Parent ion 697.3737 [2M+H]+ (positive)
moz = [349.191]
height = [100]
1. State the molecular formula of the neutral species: C22H24N2O2
2. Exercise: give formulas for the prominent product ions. 349.191 C22H25N2O2+
3. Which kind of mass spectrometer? Bruker timsTOF Pro 2
4. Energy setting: 20 eV
5. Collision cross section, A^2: 267.9
